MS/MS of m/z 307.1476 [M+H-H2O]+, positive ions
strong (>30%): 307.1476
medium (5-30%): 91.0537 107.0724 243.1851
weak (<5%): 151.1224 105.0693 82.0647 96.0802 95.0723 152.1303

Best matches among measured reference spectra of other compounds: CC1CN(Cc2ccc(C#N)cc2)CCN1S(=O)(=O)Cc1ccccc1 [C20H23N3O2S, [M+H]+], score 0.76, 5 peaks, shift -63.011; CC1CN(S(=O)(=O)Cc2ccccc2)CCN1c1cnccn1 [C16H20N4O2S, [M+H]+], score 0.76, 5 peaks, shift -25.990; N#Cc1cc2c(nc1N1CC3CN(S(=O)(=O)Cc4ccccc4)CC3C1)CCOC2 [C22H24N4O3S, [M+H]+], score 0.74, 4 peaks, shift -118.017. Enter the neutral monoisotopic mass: 324.1508. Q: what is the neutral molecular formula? C16H24N2O3S. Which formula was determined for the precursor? C16H23N2O2S+. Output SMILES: O=S(=O)(Cc1ccccc1)N1CCN(CC(O)C2CC2)CC1. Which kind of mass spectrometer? Orbitrap ID-X. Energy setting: 20% (normalized).
